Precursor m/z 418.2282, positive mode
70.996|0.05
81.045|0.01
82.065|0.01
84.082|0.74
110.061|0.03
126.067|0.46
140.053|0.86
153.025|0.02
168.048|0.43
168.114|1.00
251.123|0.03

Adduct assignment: [M+H]+. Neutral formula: C21H31N5O2S. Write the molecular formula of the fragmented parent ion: C21H32N5O2S+. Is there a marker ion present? 84.082 = tetrahydropyridinium (piperidine type). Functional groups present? amide; piperidine; thiazole. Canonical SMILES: CC(C)c1nc(CC(=O)N2CCCC(n3ncc(N(C)C(C)C)cc3=O)C2)cs1. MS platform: Bruker timsTOF Pro 2. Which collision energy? 60 eV. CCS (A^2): 202.8.
